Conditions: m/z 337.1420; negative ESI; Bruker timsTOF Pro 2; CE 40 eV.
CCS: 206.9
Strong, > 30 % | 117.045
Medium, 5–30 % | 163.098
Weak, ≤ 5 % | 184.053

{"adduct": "[M-H]-", "neutral_mass": "338.1491", "formula": "C17H18N6O2", "groups": "amide; lactam; benzene ring; pyrazole", "smiles": "Cc1cc(N2CCC(NC(=O)c3n[nH]c4ccccc34)C2=O)n(C)n1"}
